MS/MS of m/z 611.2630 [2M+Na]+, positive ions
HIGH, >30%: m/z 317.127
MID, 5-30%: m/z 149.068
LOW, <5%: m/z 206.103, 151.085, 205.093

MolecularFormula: C15H19FN2O3
Assigned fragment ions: 317.127 C15H19FN2NaO3+; 151.085 C6H12N2NaO+; 149.068 C6H10N2NaO+
Structure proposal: CC(Oc1ccc(F)cc1)C(=O)N1CCCC(C(N)=O)C1
What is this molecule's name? 1-[2-(4-fluorophenoxy)propanoyl]piperidine-3-carboxamide
MS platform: Bruker timsTOF Pro 2
Collision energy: 40 eV
CCS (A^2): 233.7
